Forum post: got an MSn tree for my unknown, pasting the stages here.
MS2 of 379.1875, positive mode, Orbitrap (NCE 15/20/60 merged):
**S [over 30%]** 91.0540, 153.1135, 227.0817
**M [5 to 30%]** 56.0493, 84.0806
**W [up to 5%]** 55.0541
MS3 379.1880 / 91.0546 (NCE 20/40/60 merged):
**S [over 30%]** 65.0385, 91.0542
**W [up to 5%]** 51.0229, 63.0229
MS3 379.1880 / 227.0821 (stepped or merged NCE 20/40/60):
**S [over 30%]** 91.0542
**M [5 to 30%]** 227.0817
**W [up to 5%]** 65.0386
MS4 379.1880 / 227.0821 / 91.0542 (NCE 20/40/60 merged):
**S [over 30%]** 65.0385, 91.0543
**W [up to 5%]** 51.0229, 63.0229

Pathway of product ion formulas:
C20H23N6O2+, minus C13H16N6O2 gives C7H7+
C20H23N6O2+, minus C7H12N4 gives C13H11N2O2+, minus C6H4N2O2 gives C7H7+
Adduct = [M+H]+
Formula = C20H22N6O2
Smiles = O=C(Nc1cccn(Cc2ccccc2)c1=O)N1CCC(n2ccnn2)CC1
